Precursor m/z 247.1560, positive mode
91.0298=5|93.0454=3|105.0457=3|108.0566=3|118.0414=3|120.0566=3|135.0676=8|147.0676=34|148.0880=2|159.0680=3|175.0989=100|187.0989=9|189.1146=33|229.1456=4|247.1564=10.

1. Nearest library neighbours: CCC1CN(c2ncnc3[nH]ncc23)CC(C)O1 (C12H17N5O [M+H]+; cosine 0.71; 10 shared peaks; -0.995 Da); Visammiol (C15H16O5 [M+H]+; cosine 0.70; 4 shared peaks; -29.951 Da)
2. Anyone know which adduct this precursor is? [M+H]+
3. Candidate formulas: C13H18N4O (+2.7 ppm), C11H23N2O2P (-4.0 ppm), C13H26S2 (+4.6 ppm), C12H23ClN2O (-4.7 ppm), C8H18F4N4 (+8.0 ppm); 7 CHNOPSFCl formulas within 10 ppm
4. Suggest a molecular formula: C13H18N4O
5. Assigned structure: Cc1cc(C#N)nc(N(CCCCO)C2CC2)n1
6. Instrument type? Bruker timsTOF Pro 2
7. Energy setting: 20/40/60 eV combined
8. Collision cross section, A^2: 155.9
